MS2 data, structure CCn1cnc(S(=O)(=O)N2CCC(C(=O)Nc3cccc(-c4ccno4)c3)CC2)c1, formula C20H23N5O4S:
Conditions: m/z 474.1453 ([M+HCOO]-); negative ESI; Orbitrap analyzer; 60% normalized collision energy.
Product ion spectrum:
mz = 174.0332 relInt = 1.00; mz = 159.0555 relInt = 0.37; mz = 159.0225 relInt = 0.24;
mz = 146.0022 relInt = 0.19; mz = 117.0452 relInt = 0.08; mz = 77.9649 relInt = 0.06;
mz = 95.0608 relInt = 0.05; mz = 63.9619 relInt = 0.04
